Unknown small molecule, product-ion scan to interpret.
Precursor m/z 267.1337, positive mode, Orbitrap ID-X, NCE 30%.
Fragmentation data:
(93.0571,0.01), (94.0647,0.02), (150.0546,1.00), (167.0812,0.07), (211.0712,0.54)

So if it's [M+H]+, the molecule itself is 267.1337 - 1.0073 = 266.1264 Da.
There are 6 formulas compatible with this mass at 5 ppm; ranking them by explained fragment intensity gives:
C13H18N2O4 -0.9 ppm, 100%
C7H19N6O3P +3.0 ppm, 67%
C11H20F2N2OS -0.1 ppm, 35%
The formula C13H18N2O4 best accounts for the observed fragments, at -0.9 ppm and RDBE 6.
MS2 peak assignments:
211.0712 C9H11N2O4+, loss of butene (C4H8)
167.0812 C8H11N2O2+, loss of a Boc group, as isobutene + CO2 (C5H8O2)
150.0546 C8H8NO2+, loss of C5H11NO2
Substructure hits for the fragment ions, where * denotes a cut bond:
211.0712 *OC(=O)NC(Cc1ccncc1)C(=O)O
167.0812 *NC(Cc1ccncc1)C(=O)O
150.0546 *C(Cc1ccncc1)C(=O)O
ID: CC(C)(C)OC(=O)NC(Cc1ccncc1)C(=O)O  FORMULA: C13H18N2O4
